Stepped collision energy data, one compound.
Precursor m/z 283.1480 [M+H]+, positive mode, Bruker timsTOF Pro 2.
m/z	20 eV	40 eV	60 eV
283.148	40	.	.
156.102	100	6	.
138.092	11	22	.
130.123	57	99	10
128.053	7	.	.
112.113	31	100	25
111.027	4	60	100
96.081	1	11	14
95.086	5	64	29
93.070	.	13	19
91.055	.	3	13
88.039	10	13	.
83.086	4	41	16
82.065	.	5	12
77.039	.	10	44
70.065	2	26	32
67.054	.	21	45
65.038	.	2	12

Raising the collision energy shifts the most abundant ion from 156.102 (C8H14NO2+) to 111.027 (C6H7S+).
- what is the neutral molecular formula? C14H22N2O2S
- What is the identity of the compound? 4-(hydroxymethyl)-N-[2-(thiophen-3-yl)ethyl]azepane-1-carboxamide
- Annotated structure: O=C(NCCc1ccsc1)N1CCCC(CO)CC1
